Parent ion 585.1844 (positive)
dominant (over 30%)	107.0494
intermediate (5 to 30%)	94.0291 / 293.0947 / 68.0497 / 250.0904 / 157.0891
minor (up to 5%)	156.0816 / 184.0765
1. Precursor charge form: [2M+H]+
2. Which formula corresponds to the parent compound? C14H16N2O3S
3. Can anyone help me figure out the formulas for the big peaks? 94.0291 C5H4NO+; 68.0497 C4H6N+
4. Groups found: amide, sulfone, benzene ring
5. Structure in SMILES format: CCS(=O)(=O)c1ccc(CNC(=O)c2ccc[nH]2)cc1
6. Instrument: Bruker timsTOF Pro 2
7. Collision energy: 60 eV
8. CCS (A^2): 216.4
